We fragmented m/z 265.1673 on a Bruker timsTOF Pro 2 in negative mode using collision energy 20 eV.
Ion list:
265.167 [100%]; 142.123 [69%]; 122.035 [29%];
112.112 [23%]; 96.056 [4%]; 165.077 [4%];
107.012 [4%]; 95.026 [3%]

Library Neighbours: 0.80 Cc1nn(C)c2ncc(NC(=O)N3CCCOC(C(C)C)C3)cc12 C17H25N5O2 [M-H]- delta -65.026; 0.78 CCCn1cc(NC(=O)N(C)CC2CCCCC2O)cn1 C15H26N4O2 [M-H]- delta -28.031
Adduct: [M-H]-
Formula: C13H22N4O2
Fragments: 142.123 C8H16NO-, 122.035 C5H4N3O-, 112.112 C7H14N-
Name: N-(1-methyl-1H-pyrazol-4-yl)-3-(2-methylpropyl)morpholine-4-carboxamide
Smiles: CC(C)CC1COCCN1C(=O)Nc1cnn(C)c1
